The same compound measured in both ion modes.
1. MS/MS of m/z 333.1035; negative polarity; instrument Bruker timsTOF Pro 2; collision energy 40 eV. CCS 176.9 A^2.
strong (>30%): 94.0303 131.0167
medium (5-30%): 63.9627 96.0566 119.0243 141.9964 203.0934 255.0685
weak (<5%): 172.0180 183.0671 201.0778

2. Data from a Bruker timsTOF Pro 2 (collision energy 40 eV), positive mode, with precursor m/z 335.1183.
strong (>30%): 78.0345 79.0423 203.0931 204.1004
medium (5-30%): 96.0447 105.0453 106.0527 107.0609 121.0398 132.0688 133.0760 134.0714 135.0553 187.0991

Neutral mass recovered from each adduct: 334.1108 from 333.1035 as [M-H]-; 334.1110 from 335.1183 as [M+H]+.
Formula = C15H18N4O3S
Fragments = from the [M+H]+ precursor, 203.0931 C10H11N4O+; 187.0991 C10H11N4+; 96.0447 C5H6NO+; 79.0423 C5H5N+; 78.0345 C5H4N+
Smiles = Cc1nn(C)c(Oc2cccnc2)c1NS(=O)(=O)CCCC#C
